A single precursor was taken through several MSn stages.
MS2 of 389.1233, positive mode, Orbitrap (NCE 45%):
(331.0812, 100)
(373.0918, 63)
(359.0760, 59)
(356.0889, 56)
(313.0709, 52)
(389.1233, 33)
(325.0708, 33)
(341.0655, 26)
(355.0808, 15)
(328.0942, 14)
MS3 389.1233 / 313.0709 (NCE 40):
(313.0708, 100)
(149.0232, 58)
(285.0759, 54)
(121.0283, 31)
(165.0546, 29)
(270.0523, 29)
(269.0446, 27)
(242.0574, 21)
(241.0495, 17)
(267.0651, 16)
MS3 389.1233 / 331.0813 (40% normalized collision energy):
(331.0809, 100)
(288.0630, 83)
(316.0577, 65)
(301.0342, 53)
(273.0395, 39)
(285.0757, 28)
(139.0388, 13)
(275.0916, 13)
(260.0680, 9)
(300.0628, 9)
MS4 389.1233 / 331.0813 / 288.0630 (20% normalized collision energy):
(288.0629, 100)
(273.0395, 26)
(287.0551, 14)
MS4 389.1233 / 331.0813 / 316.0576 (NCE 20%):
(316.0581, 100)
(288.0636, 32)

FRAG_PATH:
C20H21O8+, minus C3H8O2 gives C17H13O6+
C20H21O8+, minus C3H6O gives C17H15O7+, minus C2H3O gives C15H12O6+
C20H21O8+, minus C3H6O gives C17H15O7+, minus CH3 gives C16H12O7+
Adduct: [M+H]+
Formula: C20H20O8
Class: Flavonoids
Smiles: COc1ccc(-c2oc3cc(OC)c(OC)c(O)c3c(=O)c2OC)cc1OC
Name: Artemetin
